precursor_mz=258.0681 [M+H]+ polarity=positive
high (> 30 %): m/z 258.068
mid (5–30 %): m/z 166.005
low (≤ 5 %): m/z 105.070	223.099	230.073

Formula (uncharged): C15H12ClNO. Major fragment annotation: 223.099 C15H13NO+, 166.005 C8H5ClNO+. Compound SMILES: Cc1ccc(C2=Nc3ccc(Cl)cc3OC2)cc1. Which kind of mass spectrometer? Orbitrap ID-X. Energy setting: NCE 20%.
